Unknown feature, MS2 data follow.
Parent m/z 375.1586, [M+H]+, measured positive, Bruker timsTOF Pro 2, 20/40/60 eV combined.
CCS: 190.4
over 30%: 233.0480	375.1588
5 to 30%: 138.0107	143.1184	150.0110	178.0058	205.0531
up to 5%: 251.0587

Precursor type [M+H]+; M(neutral) = 375.1586 - 1.0073 = 374.1513 Da.
Accurate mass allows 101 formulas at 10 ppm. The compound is C19H23ClN4O2 (+1.0 ppm, 10 rings plus double bonds).
Interpreting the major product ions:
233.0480 C12H10ClN2O+, loss of C7H14N2O
205.0531 C11H10ClN2+, loss of C8H14N2O2
143.1184 C7H15N2O+, loss of C12H9ClN2O
All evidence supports C19H23ClN4O2 with the connectivity C(=O)(c1nc(-c2ccc(Cl)cc2)[nH]c1CC)N1CC2OCCN(C)C2C1.
